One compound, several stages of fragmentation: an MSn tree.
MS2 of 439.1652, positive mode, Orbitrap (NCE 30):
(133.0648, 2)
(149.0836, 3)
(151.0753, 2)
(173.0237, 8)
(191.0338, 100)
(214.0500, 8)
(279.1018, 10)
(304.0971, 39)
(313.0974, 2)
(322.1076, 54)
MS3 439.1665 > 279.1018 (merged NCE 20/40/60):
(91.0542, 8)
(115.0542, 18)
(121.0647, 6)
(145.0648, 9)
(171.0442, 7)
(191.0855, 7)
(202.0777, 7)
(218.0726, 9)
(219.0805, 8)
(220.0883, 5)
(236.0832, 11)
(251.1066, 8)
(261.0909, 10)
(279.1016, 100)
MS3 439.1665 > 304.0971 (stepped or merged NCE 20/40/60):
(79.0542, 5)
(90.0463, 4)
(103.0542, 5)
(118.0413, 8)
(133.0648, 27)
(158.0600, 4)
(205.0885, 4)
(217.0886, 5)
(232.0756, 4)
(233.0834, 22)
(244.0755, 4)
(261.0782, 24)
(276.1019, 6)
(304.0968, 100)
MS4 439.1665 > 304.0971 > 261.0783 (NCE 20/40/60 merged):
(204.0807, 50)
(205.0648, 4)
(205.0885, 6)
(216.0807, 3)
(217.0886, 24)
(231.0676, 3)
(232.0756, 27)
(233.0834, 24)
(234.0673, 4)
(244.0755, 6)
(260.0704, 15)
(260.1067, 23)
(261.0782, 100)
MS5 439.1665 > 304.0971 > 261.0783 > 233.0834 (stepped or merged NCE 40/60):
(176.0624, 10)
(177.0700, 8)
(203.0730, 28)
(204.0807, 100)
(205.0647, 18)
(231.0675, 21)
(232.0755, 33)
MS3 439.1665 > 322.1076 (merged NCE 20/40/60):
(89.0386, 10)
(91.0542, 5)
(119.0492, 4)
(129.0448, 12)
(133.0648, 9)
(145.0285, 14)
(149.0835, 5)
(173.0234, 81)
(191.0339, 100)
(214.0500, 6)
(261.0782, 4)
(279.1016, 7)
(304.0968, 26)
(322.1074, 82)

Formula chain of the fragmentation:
C27H23N2O4+ -(C8H9NO)-> C19H14NO3+ -(C2H3O)-> C17H11NO2+ -(CO)-> C16H11NO+
C27H23N2O4+ -(C8H7N)-> C19H16NO4+
adduct	[M+H]+
formula	C27H22N2O4
smiles	COc1ccc(C(CNC(=O)c2cc3ccccc3oc2=O)c2c[nH]c3ccccc23)cc1
